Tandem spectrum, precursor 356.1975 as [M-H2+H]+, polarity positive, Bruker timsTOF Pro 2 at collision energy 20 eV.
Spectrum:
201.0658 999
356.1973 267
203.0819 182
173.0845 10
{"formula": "C20H27N3O3", "precursor_ion": "C20H26N3O3+", "fragments": "203.0819 C11H11N2O2+; 201.0658 C11H9N2O2+", "smiles": "CC1C(=O)Nc2cc(C(=O)N3CCC(C4CCCO4)CC3)ccc2N1C", "name": "3,4-dimethyl-7-[4-(oxolan-2-yl)piperidine-1-carbonyl]-1,2,3,4-tetrahydroquinoxalin-2-one"}
